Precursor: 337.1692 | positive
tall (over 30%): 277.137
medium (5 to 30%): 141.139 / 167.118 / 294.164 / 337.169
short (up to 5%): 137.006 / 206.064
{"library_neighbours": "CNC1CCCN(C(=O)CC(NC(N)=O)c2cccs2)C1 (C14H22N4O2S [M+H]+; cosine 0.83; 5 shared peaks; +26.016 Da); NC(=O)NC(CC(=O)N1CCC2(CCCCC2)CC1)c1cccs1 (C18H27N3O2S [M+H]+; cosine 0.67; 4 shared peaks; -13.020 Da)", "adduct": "[M+H]+", "neutral_mass": "336.1620", "candidate_formulas": "C16H24N4O2S (-0.2 ppm), C16H21F5N2 (-1.7 ppm), C18H25ClN2O2 (+4.4 ppm); 19 CHNOPSFCl formulas within 5 ppm", "formula": "C16H24N4O2S", "smiles": "N(C(N)=O)C(CC(=O)N1CCC(N2CCCC2)C1)c1cccs1", "instrument": "Orbitrap ID-X", "collision_energy": "NCE 20%"}
